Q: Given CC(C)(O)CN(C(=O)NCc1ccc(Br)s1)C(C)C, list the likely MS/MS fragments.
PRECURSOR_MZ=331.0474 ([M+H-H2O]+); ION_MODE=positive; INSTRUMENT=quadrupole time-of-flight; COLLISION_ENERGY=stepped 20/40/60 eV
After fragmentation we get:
above 30% of base peak | 96.003 [C5H4S+], 114.128 [C7H16N+], 127.087 [C6H11N2O+], 174.922 [C5H4BrS+]
5-30% | 98.061 [C5H8NO+], 140.108 [C8H14NO+], 331.043
Collision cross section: 169.7
